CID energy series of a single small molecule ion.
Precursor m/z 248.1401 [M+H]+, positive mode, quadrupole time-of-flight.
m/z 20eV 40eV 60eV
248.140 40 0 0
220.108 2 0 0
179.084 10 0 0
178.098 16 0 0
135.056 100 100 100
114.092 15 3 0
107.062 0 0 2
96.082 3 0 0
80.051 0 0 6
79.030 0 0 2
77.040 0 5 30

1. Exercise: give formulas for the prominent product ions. 179.084 C9H11N2O2+; 178.098 C9H12N3O+; 135.056 C7H7N2O+; 114.092 C6H12NO+; 77.040 C6H5+
2. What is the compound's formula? C13H17N3O2
3. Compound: 4-{1H,4H,5H,6H-cyclopenta[c]pyrazole-3-carbonyl}-7-oxa-4-azaspiro[2.5]octane
4. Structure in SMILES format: [nH]1nc(C(=O)N2CCOCC23CC3)c2c1CCC2
